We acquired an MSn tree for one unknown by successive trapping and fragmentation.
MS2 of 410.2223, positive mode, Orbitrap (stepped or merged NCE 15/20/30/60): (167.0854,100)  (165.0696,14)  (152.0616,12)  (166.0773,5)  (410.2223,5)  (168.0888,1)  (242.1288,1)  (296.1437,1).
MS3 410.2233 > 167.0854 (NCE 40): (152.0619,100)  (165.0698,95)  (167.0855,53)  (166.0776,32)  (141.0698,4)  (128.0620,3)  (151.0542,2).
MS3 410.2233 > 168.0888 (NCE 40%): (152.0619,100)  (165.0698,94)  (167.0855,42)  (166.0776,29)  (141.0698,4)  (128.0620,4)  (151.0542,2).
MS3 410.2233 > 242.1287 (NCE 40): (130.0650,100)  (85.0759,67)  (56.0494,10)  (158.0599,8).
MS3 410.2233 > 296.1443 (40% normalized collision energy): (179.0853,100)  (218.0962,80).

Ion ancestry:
C27H28N3O+ -(C14H17N3O)-> C13H11+
C27H28N3O+ -(C13H12)-> C14H16N3O+
Adduct	[M+H]+
Formula	C27H27N3O
Smiles	O=C(Cc1c[nH]c2ccccc12)N1CCN(C(c2ccccc2)c2ccccc2)CC1
